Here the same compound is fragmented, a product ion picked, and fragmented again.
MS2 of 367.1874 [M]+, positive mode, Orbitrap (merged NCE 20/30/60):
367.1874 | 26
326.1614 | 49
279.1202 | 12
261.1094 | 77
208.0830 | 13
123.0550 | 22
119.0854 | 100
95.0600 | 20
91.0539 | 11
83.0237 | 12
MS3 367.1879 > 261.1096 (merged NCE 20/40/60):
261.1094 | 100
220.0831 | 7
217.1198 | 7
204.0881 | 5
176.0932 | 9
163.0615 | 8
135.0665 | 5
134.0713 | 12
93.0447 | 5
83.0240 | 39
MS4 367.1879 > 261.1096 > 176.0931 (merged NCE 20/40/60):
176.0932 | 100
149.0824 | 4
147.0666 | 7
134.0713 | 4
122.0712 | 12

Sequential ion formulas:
C19H23N6O2+ -(C8H10)-> C11H13N6O2+ -(C3H3NO2)-> C8H10N5+
Assigned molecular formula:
C19H23N6O2+
Proposed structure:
CC1=NNC2=[N+](C1C)C1C(=O)N(Cc3cc(C)ccc3C)C(=O)N(C)C1=N2
